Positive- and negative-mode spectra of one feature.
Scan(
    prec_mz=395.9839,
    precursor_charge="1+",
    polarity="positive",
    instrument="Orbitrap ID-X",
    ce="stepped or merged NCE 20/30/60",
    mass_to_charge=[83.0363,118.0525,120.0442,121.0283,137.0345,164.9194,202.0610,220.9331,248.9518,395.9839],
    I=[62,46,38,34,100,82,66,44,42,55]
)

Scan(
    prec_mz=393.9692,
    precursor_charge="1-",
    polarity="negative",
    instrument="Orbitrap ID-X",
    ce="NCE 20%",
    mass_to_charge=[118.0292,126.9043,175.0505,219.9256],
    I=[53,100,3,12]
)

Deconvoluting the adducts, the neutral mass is 394.9766 from 395.9839 as [M+H]+, 394.9765 from 393.9692 as [M-H]-.
formula: C14H10IN3O3
fragments: from the [M+H]+ precursor, 248.9518 C6H6IN2O+, 220.9331 C5H4INO+, 202.0610 C10H8N3O2+, 164.9194 C3H2I+, 137.0345 C6H5N2O2+
smiles: N#Cc1ccccc1OCC(=O)NN=Cc1ccc(I)o1
